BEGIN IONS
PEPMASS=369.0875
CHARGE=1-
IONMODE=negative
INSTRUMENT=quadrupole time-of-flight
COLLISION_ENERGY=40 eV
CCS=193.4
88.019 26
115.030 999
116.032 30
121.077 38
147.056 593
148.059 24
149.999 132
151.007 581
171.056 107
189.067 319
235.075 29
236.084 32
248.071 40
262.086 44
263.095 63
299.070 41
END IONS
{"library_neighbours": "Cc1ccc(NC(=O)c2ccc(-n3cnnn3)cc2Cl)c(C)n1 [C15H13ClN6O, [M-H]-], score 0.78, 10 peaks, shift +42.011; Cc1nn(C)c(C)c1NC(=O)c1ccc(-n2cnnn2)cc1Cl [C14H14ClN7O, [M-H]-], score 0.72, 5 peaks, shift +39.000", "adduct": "[M-H]-", "candidate_formulas": "C17H15ClN6O2 (+0.7 ppm), C8H21Cl2FN6O5 (+3.6 ppm), C12H15ClF4N6O (+4.3 ppm); 142 CHNOPSFCl formulas within 10 ppm", "formula": "C17H15ClN6O2", "fragments": "189.067 C10H9N2O2-; 171.056 C10H7N2O-; 147.056 C8H7N2O-", "smiles": "CC(=O)Nc1cc(NC(=O)c2ccc(-n3cnnn3)cc2Cl)ccc1C"}
